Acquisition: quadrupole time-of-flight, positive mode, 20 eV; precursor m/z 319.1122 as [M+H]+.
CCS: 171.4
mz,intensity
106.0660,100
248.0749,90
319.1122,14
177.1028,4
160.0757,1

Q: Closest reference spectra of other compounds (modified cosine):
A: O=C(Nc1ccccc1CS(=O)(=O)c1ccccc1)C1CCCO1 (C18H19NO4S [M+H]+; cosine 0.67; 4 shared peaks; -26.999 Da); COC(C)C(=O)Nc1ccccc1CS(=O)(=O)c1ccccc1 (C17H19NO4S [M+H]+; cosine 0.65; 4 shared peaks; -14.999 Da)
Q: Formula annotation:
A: C16H18N2O3S
Q: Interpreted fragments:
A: 248.0749 C13H14NO2S+, 177.1028 C10H13N2O+, 106.0660 C7H8N+
Q: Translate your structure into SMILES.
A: CC(N)C(=O)Nc1ccccc1CS(=O)(=O)c1ccccc1
